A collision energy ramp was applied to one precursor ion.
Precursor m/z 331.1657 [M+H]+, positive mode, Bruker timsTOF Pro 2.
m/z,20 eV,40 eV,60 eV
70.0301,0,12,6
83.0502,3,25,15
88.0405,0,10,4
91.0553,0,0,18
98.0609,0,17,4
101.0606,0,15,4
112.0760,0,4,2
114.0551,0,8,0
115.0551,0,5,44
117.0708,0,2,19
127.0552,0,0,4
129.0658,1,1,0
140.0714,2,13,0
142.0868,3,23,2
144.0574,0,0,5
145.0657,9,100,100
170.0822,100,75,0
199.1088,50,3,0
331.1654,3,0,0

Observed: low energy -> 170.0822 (C8H12NO3+) base peak; high energy -> 145.0657 (C10H9O+) base peak.
FRAGMENTS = 199.1088 C9H15N2O3+, 170.0822 C8H12NO3+, 145.0657 C10H9O+, 142.0868 C7H12NO2+, 140.0714 C7H10NO2+, 117.0708 C9H9+, 115.0551 C9H7+, 101.0606 C5H9O2+
FORMULA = C18H22N2O4
SMILES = c1ccc2c(CNC(=O)N3CCOC4(CCOC4)C3)c(C)oc2c1
